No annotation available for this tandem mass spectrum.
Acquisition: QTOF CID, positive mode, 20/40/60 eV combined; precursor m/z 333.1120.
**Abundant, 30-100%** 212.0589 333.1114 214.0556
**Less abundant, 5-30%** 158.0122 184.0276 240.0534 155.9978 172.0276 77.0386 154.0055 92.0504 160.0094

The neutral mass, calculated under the [M+H]+ assumption, is 333.1120 - 1.0073 = 332.1047 Da.
Of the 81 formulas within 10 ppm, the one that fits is C16H17ClN4O2 (+2.2 ppm, RDBE 10).
MS2 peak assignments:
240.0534 C10H11ClN3O2+, loss of C6H7N
212.0589 C9H11ClN3O+, loss of C7H7NO
184.0276 C7H7ClN3O+, loss of C9H11NO
172.0276 C6H7ClN3O+, loss of C10H11NO
158.0122 C5H5ClN3O+, loss of C11H13NO
155.9978 C5H3ClN3O+, loss of C11H15NO
92.0504 C6H6N+, loss of C10H12ClN3O2
77.0386 C6H5+, loss of C10H13ClN4O2; phenyl
We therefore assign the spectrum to O=C(Nc1ccccc1)C1CCN(c2cn[nH]c(=O)c2Cl)CC1, a compound of formula C16H17ClN4O2.
